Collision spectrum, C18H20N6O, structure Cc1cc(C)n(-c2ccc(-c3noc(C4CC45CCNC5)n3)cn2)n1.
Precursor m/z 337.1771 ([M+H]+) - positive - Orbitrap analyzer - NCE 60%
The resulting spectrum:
m/z 70.065,100%; 214.109,87%; 55.018,80%; 199.098,47%; 68.049,38%; 171.079,35%; 215.093,27%; 173.082,25%; 67.054,18%; 79.054,15%; 170.072,12%; 136.051,11%
